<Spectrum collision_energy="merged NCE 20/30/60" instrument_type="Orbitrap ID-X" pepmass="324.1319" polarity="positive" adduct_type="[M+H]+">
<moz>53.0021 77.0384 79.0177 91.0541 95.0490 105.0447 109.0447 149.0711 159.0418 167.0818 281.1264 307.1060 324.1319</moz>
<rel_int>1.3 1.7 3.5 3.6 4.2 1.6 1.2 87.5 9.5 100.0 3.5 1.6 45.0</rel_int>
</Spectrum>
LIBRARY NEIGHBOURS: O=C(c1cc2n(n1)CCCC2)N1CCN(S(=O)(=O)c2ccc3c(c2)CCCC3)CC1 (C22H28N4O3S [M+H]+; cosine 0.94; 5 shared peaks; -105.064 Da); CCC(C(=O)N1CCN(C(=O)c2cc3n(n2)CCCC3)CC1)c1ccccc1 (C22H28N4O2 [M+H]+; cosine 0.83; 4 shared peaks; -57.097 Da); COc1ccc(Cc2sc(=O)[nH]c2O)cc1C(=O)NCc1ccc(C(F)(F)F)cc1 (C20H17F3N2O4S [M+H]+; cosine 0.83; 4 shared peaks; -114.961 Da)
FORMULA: C16H16F3N3O
FRAGMENTS: 159.0418 C8H6F3+, 149.0711 C8H9N2O+, 91.0541 C7H7+
RDBE: 9
SMILES: n1c(C(=O)NCc2cccc(C(F)(F)F)c2)cc2n1CCCC2
NAME: N-{[3-(TRIFLUOROMETHYL)PHENYL]METHYL}-4H,5H,6H,7H-PYRAZOLO[1,5-A]PYRIDINE-2-CARBOXAMIDE
